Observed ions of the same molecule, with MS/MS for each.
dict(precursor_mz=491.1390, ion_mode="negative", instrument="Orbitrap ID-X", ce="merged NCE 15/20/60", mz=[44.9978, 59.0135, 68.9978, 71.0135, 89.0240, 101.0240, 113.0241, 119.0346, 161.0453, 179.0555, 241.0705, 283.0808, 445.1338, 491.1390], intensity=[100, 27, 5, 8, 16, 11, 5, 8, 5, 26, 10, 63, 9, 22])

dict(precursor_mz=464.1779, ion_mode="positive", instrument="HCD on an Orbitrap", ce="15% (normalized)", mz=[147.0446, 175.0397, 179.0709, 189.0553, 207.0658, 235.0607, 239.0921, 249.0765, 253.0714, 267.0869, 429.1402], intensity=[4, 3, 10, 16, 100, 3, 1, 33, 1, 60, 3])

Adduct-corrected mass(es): 446.1408 from 491.1390 as [M+HCOO]-; 446.1441 from 464.1779 as [M+NH4]+.
Formula	C19H26O12
Fragments	from the [M+HCOO]- precursor, 283.0808 C13H15O7-; 179.0555 C6H11O6-; 89.0240 C3H5O3-; 59.0135 C2H3O2-; 44.9978 CHO2-
Smiles	OC1C(CO)OC(OC2OC=C(C(=O)OC)C3C(O)C=C(COC(C)=O)C23)C(O)C1O
Name	Daphylloside
